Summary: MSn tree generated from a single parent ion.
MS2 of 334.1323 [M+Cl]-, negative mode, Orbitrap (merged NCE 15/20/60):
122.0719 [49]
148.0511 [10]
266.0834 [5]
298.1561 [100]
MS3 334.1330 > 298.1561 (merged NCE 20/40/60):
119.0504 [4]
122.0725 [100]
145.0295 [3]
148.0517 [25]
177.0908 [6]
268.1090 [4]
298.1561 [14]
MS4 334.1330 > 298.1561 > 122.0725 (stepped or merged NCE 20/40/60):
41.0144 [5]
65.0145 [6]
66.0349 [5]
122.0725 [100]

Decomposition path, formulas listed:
C17H21ClN3O2- -(ClH)-> C17H20N3O2- -(C11H12O2)-> C6H8N3-
FORMULA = C17H21N3O2
SMILES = C(=O)(Nc1cc(C2CC2)[nH]n1)C(C)Cc1ccc(OC)cc1
